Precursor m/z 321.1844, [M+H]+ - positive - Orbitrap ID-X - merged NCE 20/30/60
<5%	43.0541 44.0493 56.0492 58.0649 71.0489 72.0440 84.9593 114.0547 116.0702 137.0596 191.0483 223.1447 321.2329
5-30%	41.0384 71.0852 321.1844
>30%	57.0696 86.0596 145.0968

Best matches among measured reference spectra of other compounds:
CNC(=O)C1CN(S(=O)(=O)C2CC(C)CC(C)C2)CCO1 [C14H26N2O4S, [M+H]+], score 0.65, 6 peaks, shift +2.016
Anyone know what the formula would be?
C14H28N2O4S
Characteristic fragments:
57.0696 = butyl cation
Notes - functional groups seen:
amide, sulfonamide, morpholine
Q: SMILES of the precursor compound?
CNC(=O)C1CN(S(=O)(=O)CC(C(C)C)C(C)C)CCO1
